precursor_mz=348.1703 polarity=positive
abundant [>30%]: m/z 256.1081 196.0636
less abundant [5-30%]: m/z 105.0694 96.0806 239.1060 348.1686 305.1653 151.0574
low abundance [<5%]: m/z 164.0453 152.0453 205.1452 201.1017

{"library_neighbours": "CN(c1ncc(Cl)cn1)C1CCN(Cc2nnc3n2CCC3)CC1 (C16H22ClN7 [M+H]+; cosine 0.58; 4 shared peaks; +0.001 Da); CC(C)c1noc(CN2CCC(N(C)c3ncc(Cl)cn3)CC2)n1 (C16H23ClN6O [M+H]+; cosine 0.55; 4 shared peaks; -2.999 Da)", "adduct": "[M+H]+", "formula": "C21H21N3O2", "fragments": "305.1653 C20H21N2O+, 256.1081 C14H14N3O2+, 196.0636 C12H8N2O+, 164.0453 C7H6N3O2+, 105.0694 C8H9+", "smiles": "Cc1ccccc1C1NC(=O)NC2=C1C(=O)N(CCc1ccccc1)C2", "instrument": "Orbitrap ID-X", "collision_energy": "NCE 30"}
